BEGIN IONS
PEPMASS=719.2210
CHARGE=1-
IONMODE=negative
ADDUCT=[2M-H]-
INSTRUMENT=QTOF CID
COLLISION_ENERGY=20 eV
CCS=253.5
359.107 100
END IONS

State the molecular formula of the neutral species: C18H20N2O4S
